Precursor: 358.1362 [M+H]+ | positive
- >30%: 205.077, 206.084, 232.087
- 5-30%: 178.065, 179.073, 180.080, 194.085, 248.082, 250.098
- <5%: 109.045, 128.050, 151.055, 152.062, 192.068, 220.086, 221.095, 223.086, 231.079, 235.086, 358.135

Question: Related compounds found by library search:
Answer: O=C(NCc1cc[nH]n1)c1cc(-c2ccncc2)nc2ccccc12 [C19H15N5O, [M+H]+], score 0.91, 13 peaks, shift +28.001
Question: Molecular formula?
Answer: C22H16FN3O
Question: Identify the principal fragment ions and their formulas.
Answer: 250.098 C15H12N3O+, 248.082 C15H10N3O+, 232.087 C15H10N3+, 206.084 C14H10N2+, 205.077 C14H9N2+
Question: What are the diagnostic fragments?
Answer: 109.045 = fluorobenzyl
Question: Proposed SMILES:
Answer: O=C(NCc1ccccc1F)c1cc(-c2ccncc2)nc2ccccc12
Question: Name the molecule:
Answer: N-[(2-fluorophenyl)methyl]-2-(pyridin-4-yl)quinoline-4-carboxamide
Question: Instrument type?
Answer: Bruker timsTOF Pro 2
Question: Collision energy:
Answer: 60 eV
Question: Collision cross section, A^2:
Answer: 194.7
